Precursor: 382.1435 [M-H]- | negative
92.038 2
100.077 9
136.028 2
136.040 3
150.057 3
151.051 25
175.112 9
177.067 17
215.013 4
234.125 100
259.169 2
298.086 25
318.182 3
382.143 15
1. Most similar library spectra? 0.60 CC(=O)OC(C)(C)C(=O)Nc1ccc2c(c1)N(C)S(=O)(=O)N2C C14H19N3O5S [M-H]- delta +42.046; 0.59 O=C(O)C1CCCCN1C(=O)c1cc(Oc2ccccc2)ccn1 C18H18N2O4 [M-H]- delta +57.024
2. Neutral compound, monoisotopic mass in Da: 383.1515
3. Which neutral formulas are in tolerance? C18H26FN3OS2 (+1.7 ppm), C17H25N3O5S (-1.9 ppm), C13H27ClN5O4P (+4.8 ppm); 95 CHNOPSFCl formulas within 10 ppm
4. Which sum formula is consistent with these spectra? C17H25N3O5S
5. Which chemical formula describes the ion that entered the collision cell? C17H24N3O5S-
6. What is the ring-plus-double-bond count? 7
7. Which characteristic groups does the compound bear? ester; amide; methoxy; sulfonamide; pyridine; piperidine
8. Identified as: methyl 5-{[1-(3-methylbutanoyl)piperidin-4-yl]sulfamoyl}pyridine-2-carboxylate
9. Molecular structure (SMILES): COC(=O)c1ccc(S(=O)(=O)NC2CCN(C(=O)CC(C)C)CC2)cn1
10. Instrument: Bruker timsTOF Pro 2
11. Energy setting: 40 eV
12. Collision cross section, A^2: 200.1
